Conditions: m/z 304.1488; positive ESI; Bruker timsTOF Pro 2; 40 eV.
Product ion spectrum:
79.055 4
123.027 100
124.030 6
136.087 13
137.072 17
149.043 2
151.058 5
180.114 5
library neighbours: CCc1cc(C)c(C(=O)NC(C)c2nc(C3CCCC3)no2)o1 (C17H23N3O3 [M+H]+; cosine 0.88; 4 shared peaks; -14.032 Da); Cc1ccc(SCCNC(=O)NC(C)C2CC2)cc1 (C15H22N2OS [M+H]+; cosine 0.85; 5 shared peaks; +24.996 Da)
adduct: [M+H]+
formula: C16H21N3OS
fragments: 137.072 C7H9N2O+, 136.087 C7H10N3+, 123.027 C7H7S+
smiles: CCCc1cc(C(=O)NCCSc2ccc(C)cc2)[nH]n1
